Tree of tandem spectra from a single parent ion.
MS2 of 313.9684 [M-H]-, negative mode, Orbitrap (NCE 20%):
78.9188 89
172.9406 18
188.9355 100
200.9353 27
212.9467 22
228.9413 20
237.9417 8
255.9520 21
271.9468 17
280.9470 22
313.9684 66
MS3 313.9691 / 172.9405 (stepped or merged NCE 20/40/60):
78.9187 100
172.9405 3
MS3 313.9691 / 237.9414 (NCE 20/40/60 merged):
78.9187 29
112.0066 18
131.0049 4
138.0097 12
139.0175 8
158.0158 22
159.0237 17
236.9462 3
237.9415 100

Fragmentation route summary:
C9H6BrFN5O2-, minus C3H3N5O2 gives C6H3BrF-
C9H6BrFN5O2-, minus CH4N2O2 gives C8H2BrFN3-
Which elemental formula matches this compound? C9H7BrFN5O2
Putative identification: IDO-IN-1
Please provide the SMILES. Nc1nonc1C(=Nc1ccc(F)c(Br)c1)NO
